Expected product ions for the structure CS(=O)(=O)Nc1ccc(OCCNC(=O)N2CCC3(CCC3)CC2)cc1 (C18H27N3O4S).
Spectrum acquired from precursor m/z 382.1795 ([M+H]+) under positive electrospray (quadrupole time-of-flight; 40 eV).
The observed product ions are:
  152.1082:100
  109.1021:48
  195.1506:35
  81.0708:21
  167.1191:14
  124.0773:10
  107.0866:9
  126.1288:8
  79.0548:6
  95.0867:6
  67.0550:4
Ion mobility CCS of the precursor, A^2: 187.2
